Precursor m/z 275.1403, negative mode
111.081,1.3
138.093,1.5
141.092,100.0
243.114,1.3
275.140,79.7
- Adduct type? [M-H]-
- Based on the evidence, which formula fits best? C15H20N2O3
- Which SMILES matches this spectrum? COC(=O)C1(CNC(=O)c2ccncc2)CCCCC1
- Instrument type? Bruker timsTOF Pro 2
- CE: 20 eV
- Collision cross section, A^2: 168.8
